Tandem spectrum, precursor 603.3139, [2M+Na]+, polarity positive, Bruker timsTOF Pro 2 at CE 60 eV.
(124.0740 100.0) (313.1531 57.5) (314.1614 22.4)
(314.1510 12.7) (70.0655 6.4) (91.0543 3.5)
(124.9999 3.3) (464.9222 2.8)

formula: C16H22N2O3
groups: alcohol, urea, benzene ring, pyrrolidine
smiles: Cc1cccc2c1OCCC2NC(=O)N1CCCC1CO
